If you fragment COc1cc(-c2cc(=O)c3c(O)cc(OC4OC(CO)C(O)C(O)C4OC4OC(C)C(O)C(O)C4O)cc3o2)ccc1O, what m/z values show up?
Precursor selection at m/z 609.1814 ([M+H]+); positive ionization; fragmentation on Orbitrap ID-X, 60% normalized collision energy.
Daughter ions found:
258.0522 19 C14H10O5+
286.0474 100 C15H10O6+
301.0708 70 C16H13O6+
